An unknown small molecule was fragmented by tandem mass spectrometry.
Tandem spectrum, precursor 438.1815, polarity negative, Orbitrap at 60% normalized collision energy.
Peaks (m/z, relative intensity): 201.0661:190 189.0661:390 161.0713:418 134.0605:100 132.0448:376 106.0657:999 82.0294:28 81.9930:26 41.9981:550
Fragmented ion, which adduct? [M-H]-
Which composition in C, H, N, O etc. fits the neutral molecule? C27H25N3O3
Substructures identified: amide; imide; urea; benzene ring
Translate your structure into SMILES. Cc1cccc(N2C(=O)NC(CCC(=O)N3Cc4ccccc4-c4ccccc4C3)C2=O)c1
